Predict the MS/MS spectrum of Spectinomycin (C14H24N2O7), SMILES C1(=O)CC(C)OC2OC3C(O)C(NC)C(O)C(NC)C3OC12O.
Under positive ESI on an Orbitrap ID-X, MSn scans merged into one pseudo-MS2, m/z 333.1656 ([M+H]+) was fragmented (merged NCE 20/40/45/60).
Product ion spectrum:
HIGH, above 30% of base peak: 98.060 [C5H8NO+]	333.165 [C14H25N2O7+]. MID, 5-30%: 42.034 [C2H4N+]	44.049 [C2H6N+]	70.065 [C4H8N+]	71.049 [C4H7O+]	72.044 [C3H6NO+]	74.060 [C3H8NO+]	94.065 [C6H8N+]	99.044 [C5H7O2+]	100.075 [C5H10NO+]	112.075 [C6H10NO+]	116.070 [C5H10NO2+]	122.060 [C7H8NO+]	140.070 [C7H10NO2+]	158.081 [C7H12NO3+].
